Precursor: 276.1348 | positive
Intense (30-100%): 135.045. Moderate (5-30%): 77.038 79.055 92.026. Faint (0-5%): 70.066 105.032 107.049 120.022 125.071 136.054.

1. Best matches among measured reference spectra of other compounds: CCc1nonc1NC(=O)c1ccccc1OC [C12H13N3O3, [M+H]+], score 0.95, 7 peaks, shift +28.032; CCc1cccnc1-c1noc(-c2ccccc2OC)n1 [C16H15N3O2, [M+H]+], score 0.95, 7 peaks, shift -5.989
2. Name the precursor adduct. [M+H]+
3. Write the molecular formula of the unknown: C14H17N3O3
4. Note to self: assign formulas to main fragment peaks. 135.045 C8H7O2+; 79.055 C6H7+; 77.038 C6H5+
5. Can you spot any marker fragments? 135.045 = methylenedioxybenzyl or methoxybenzoyl; 77.038 = phenyl
6. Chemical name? 2-methoxy-N-[2-(3-methyl-1,2,4-oxadiazol-5-yl)propan-2-yl]benzamide
7. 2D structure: COc1ccccc1C(=O)NC(C)(C)c1nc(C)no1
8. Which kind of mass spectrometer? Bruker timsTOF Pro 2
9. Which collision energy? 40 eV
10. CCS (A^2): 160.5
